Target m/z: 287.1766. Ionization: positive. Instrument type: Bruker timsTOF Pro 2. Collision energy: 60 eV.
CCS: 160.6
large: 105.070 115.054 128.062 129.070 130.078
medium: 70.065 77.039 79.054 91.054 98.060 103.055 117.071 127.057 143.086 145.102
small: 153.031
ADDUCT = [M+H]+
NEUTRAL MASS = 286.1681
FORMULA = C17H22N2O2
SMILES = c1cc(C)ccc1C1CCCN1C(=O)C1CCCC(=O)N1
